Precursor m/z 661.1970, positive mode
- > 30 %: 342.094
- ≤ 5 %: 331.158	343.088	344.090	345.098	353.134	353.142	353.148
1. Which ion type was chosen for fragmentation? [2M+Na]+
2. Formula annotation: C17H18FNO2S
3. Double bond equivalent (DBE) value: 9
4. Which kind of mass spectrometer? Bruker timsTOF Pro 2
5. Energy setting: stepped 20/40/60 eV
6. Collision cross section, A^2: 252.3
